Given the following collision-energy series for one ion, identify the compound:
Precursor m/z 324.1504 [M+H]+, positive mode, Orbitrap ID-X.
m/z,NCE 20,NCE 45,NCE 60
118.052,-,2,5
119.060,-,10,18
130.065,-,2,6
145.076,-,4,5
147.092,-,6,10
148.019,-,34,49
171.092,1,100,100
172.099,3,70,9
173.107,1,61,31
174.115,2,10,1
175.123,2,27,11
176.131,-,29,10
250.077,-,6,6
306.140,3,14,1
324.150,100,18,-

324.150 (C19H19FN3O+) is most intense at low collision energy but is overtaken by 171.092 (C11H11N2+) at high collision energy.
FRAGMENTS: 306.140 C19H17FN3+; 176.131 C11H16N2+; 175.123 C11H15N2+; 173.107 C11H13N2+; 172.099 C11H12N2+; 171.092 C11H11N2+; 148.019 C8H3FNO+; 147.092 C9H11N2+
FORMULA: C19H18FN3O
SMILES: N#Cc1ccc(C(=O)Nc2ccccc2N2CCCCC2)c(F)c1
NAME: 4-cyano-2-fluoro-N-(2-piperidin-1-ylphenyl)benzamide
